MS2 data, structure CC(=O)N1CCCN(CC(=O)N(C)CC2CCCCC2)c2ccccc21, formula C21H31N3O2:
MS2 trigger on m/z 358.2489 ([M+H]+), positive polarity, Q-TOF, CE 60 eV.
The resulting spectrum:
tall, over 30% at m/z 119.061 [C7H7N2+]	133.077 [C8H9N2+]	161.108 [C10H13N2+].
medium, 5 to 30% at m/z 120.069 [C7H8N2+]	130.066 [C9H8N+]	131.062 [C8H7N2+]	146.085 [C9H10N2+]	159.092 [C10H11N2+].
